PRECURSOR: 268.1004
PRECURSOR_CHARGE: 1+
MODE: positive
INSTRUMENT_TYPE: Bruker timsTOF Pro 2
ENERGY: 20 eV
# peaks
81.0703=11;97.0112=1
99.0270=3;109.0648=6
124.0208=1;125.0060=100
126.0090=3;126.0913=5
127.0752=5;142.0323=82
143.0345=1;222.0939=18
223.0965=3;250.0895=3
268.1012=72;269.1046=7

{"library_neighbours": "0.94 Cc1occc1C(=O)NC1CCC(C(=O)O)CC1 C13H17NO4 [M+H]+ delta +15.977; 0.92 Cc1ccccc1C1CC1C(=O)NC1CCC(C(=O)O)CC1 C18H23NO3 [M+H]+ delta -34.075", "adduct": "[M+H]+", "candidate_formulas": "C11H11F2N5O (-0.2 ppm), C13H17NO3S (+0.8 ppm), C8H12F3N5O2 (-4.4 ppm); 19 CHNOPSFCl formulas within 10 ppm", "formula": "C13H17NO3S", "precursor_ion": "C13H18NO3S+", "smiles": "C1(NC(=O)c2sccc2C)CCC(C(=O)O)CC1"}
